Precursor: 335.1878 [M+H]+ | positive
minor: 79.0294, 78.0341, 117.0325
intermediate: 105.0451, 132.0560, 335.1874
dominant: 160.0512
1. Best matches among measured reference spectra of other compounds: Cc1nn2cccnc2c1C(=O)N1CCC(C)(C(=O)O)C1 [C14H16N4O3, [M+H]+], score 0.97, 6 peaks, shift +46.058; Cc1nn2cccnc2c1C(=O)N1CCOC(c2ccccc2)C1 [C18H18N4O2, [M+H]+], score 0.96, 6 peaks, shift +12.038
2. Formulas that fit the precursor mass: C16H30O5S (-2.6 ppm), C12H26F4N4S (-2.7 ppm), C20H22N4O (+3.5 ppm), C17H26N4OS (-6.6 ppm); 29 CHNOPSFCl formulas within 10 ppm
3. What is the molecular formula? C20H22N4O
4. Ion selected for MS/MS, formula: C20H23N4O+
5. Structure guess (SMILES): Cc1ccccc1C1CC(C)N(C(=O)c2c(C)nn3cccnc23)C1
6. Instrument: Bruker timsTOF Pro 2
7. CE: stepped 20/40/60 eV
8. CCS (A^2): 183.2
